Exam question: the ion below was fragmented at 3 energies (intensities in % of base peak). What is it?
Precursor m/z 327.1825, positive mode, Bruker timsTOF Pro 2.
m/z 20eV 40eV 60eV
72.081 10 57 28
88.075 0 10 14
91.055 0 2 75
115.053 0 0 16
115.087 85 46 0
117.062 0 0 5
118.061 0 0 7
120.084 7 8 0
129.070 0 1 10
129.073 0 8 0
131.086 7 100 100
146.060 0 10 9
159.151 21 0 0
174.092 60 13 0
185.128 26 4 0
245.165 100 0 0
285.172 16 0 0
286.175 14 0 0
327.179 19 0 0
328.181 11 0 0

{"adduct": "[M+H-NH3]+", "fragments": "285.172 C16H21N4O+; 174.092 C11H12NO+; 146.060 C9H8NO+; 131.086 C10H11+; 115.053 C9H7+; 91.055 C7H7+", "formula": "C18H25N5O2", "smiles": "Cc1cccc(N(CCC(N)=O)CC(=O)Nc2c(C)nn(C)c2C)c1", "name": "3-[(3-methylphenyl)({[(1,3,5-trimethyl-1H-pyrazol-4-yl)carbamoyl]methyl})amino]propanamide"}
